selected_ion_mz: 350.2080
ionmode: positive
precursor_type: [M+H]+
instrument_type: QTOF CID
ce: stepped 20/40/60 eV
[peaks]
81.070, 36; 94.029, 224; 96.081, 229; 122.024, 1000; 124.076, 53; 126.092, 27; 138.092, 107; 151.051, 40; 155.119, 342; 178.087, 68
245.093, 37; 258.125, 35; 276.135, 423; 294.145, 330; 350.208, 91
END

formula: C18H27N3O4
groups: amide; alcohol; pyridine; piperidine
smiles: CNC(=O)CC1(O)CCCN(C(=O)c2cccnc2OCC(C)C)C1
